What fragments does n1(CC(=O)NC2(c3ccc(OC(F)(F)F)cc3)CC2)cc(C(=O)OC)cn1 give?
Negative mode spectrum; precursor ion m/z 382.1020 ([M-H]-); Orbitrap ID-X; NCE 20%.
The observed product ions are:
[41.9980,5%] (CNO-)
[84.9901,14%] (CF3O-)
[107.0245,5%] (C5H3N2O-)
[125.0350,50%] (C5H5N2O2-)
[139.0506,12%] (C6H7N2O2-)
[242.0426,23%]
[382.1017,100%] (C17H15F3N3O4-)
